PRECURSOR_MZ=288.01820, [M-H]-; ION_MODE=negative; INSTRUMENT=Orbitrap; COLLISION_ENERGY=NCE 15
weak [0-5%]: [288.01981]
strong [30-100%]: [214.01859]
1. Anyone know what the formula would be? C10H11NO7S
2. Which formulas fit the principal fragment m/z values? 214.01859 C8H8NO4S-
3. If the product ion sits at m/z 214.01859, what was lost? C2H2O3
4. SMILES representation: O=C(O)CONS(=O)(=O)c1ccc2c(c1)OCCO2
